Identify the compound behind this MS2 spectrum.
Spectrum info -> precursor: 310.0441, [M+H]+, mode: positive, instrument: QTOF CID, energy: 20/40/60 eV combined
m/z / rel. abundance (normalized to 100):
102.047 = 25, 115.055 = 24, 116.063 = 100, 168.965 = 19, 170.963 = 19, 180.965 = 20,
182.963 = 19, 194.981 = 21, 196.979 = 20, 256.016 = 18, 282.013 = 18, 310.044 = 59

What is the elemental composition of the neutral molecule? C14H16BrNO2. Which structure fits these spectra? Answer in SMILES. O=C(N1CC(O)C1)C1(c2ccc(Br)cc2)CCC1. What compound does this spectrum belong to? 1-[1-(4-bromophenyl)cyclobutanecarbonyl]azetidin-3-ol.
